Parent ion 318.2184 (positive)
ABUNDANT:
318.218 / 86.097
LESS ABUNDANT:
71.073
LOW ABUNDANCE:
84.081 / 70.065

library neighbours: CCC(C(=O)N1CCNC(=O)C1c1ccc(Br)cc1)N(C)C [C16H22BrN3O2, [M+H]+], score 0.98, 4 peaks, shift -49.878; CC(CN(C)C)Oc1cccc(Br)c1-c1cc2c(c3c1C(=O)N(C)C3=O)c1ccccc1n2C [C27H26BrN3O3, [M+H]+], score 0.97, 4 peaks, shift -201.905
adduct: [M+H]+
formula: C18H27N3O2
smiles: C1(CNC(=O)C(CC)N(C)C)CC(=O)N(C)C1c1ccccc1
instrument: Bruker timsTOF Pro 2
collision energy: 20/40/60 eV combined
ccs: 174.0
